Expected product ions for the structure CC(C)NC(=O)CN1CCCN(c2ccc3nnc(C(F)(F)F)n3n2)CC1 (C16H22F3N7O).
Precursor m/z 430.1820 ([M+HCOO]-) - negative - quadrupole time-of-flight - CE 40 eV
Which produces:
intense [above 30% of base peak]: 384.1761 [C16H21F3N7O-]; 299.1245 [C12H14F3N6-]; 202.0345 [C6H3F3N5-]; 187.0243 [C6H2F3N4-]
moderate [5-30%]: 175.0210
faint [below 5%]: 385.1673; 217.0570; 203.0512; 189.0403 [C6H4F3N4-]; 188.0151; 175.0387
CCS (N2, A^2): 193.2
